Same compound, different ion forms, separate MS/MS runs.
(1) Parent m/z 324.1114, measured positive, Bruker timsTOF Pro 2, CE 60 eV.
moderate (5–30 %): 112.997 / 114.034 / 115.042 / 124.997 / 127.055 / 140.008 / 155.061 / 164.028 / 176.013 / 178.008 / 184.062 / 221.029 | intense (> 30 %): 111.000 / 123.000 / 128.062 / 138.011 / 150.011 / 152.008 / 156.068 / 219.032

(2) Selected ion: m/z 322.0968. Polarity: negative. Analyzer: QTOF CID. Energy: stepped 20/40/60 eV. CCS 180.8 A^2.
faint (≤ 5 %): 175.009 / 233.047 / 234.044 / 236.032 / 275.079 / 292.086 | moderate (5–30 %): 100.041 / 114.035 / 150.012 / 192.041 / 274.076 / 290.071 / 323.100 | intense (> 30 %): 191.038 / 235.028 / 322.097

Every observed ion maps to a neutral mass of 323.1041 from 324.1114 as [M+H]+, 323.1041 from 322.0968 as [M-H]-.
FORMULA	C15H18ClN3O3
FRAGMENTS	from the [M-H]- precursor, 290.071 C14H13ClN3O2-, 274.076 C14H13ClN3O-, 191.038 C10H8ClN2-, 100.041 C4H6NO2-
SMILES	n1c(C)c(C(=O)NC(C)(CO)CO)cn1-c1ccc(Cl)cc1
NAME	1-(4-chlorophenyl)-N-(1,3-dihydroxy-2-methylpropan-2-yl)-3-methyl-1H-pyrazole-4-carboxamide
